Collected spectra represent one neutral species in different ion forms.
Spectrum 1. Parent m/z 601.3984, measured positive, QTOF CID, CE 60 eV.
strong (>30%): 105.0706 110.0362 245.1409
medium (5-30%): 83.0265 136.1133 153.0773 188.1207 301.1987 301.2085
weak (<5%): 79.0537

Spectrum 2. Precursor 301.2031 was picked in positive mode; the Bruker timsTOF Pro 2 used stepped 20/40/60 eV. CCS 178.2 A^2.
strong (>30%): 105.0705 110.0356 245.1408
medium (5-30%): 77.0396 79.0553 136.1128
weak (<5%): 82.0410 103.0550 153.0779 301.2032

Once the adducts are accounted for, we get 300.1956 from 601.3984 as [2M+H]+, 300.1958 from 301.2031 as [M+H]+.
Formula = C17H24N4O
Fragments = from the [M+H]+ precursor, 245.1408 C13H17N4O+, 136.1128 C9H14N+, 110.0356 C4H4N3O+, 105.0705 C8H9+, 77.0396 C6H5+
Name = 3-(1-tert-butyl-1H-pyrazol-4-yl)-1-methyl-1-[(2-methylphenyl)methyl]urea
Smiles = Cc1ccccc1CN(C)C(=O)Nc1cnn(C(C)(C)C)c1
